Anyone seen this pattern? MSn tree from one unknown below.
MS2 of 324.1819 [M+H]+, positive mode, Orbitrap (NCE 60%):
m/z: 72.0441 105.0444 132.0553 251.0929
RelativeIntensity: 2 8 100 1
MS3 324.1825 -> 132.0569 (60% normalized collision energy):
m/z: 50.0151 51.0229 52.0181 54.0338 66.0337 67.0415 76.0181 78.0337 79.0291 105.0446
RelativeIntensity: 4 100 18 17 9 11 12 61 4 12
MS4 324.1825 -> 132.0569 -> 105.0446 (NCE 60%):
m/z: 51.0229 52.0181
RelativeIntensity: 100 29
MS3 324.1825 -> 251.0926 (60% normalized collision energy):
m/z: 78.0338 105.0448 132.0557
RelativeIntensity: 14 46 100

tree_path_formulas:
C18H22N5O+ -(C9H14N5)-> C9H8O+
C18H22N5O+ -(C4H11N)-> C14H11N4O+
1. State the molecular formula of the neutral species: C18H21N5O
2. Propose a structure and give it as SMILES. CCN(CC)C(=O)c1ccc(NCc2cnc3ccnn3c2)cc1
